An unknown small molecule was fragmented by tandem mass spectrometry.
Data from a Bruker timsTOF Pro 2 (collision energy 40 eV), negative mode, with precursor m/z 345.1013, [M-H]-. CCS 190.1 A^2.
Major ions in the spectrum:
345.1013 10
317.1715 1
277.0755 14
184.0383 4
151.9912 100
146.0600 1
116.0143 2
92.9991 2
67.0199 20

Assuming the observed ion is [M-H]-, M is 345.1013 + 1.0073 = 346.1086 Da.
Within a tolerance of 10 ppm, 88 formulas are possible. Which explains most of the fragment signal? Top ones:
C18H19ClN2O3 +0.5 ppm, 99%
C13H16F2N4O5 -0.9 ppm, 99%
C17H19N2O4P +1.0 ppm, 99%
No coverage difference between C18H19ClN2O3 and C13H16F2N4O5 was observed; formula = C18H19ClN2O3 (+0.5 ppm, RDBE 10).
Subformula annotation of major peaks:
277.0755 C14H14ClN2O2-, loss of C4H4O
151.9912 C7H3ClNO-, loss of C11H15NO2
67.0199 C4H3O-, loss of C14H15ClN2O2
Bond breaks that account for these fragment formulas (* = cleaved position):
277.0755 *C(=O)Nc1ccc(Cl)c(C(=O)NC2CCCCC2)c1
67.0199 *c1ccco1
All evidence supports C18H19ClN2O3 with the connectivity c1coc(C(=O)Nc2ccc(Cl)c(C(=O)NC3CCCCC3)c2)c1.
